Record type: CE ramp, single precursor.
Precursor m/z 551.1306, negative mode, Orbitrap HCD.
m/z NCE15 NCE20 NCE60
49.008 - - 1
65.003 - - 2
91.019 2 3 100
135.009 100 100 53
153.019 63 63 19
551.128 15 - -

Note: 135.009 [C7H3O3-] is the top peak at low CE, replaced by 91.019 [C6H3O-] once the energy is high.
1. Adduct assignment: [M-H]-
2. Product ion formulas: 135.009 C7H3O3-, 91.019 C6H3O-
3. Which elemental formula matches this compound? C28H23ClF2N4O4
4. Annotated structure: FC(F)C(=O)NCc1ccc(CN(C(=O)c2ccc(O)cc2O)c2ccc(-c3nc(Cl)ncc3C)cc2)cc1
